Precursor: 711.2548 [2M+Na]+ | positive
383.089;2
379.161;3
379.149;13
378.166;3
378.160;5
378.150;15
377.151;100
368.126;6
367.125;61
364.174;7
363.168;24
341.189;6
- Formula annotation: C19H18F2N2O2
- Instrument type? Bruker timsTOF Pro 2
- Collision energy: 40 eV
- Collision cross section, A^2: 253.4
